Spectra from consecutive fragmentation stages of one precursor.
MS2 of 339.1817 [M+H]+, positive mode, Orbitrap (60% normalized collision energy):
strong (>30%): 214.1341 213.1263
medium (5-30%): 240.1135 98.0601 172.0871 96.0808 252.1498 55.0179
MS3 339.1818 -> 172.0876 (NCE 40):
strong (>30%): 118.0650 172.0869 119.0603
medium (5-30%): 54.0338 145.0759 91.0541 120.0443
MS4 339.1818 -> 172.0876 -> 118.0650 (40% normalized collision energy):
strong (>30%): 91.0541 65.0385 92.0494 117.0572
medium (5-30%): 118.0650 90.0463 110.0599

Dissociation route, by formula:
C19H23N4O2+ -(C9H13NO2)-> C10H10N3+ -(C2H2N2)-> C8H8N+
FORMULA	C19H22N4O2
SMILES	O=C1CCCC(C(=O)Nc2ccc(-c3ncc4n3CCCC4)cc2)N1
